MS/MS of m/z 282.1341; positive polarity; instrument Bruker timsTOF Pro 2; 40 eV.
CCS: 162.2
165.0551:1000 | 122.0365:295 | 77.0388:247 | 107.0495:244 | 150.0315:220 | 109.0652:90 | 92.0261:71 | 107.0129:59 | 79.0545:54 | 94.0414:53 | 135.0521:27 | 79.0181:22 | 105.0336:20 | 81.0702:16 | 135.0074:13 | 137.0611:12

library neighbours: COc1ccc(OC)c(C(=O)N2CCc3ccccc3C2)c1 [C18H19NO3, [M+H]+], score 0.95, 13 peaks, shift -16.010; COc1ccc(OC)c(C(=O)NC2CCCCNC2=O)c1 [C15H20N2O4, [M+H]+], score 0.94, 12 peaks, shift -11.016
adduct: [M+H]+
neutral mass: 281.1263
formula: C14H19NO5
diagnostic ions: 77.0388 = phenyl
smiles: COC(=O)C(C)(C)NC(=O)c1cc(OC)ccc1OC
